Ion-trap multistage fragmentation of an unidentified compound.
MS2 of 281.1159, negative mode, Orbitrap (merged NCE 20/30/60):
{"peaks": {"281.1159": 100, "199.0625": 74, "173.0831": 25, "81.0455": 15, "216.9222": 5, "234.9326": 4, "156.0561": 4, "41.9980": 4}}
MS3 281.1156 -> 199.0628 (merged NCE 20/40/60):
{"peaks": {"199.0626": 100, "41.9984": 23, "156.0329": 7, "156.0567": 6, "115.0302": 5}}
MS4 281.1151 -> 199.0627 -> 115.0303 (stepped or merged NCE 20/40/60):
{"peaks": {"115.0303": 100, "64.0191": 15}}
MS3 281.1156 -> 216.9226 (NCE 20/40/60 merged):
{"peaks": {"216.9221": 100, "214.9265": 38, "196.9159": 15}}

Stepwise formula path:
C14H13N6O- -(C4H6N2)-> C10H7N4O-
{"adduct": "[M-H]-", "formula": "C14H14N6O", "smiles": "O=C(Nc1cccc(-c2n[nH]c(C)n2)c1)c1cnn(C)c1"}
